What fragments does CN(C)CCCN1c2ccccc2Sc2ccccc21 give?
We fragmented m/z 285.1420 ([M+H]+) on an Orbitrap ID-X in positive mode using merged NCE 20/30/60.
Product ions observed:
{"mz": [58.0649, 86.0962, 180.0811, 199.0453, 212.0533, 240.0846, 285.1424], "intensity": [83, 100, 7, 2, 5, 2, 20]}
